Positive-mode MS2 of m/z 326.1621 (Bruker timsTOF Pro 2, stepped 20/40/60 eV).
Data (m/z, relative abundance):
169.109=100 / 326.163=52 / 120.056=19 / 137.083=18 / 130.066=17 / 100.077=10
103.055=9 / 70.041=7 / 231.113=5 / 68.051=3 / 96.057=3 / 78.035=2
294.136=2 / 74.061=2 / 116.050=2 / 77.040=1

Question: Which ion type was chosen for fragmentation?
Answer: [M+H]+
Question: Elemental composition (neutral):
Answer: C17H19N5O2
Question: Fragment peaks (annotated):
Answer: 169.109 C7H13N4O+; 137.083 C6H9N4+; 120.056 C6H6N3+
Question: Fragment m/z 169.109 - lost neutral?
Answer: C10H7NO
Question: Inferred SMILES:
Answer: c1(C2CC(OC)CN2C(=O)CCc2ccc(C#N)cc2)ncn[nH]1
Question: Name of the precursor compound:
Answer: 4-{3-[(2S,4R)-4-methoxy-2-(1H-1,2,4-triazol-5-yl)pyrrolidin-1-yl]-3-oxopropyl}benzonitrile
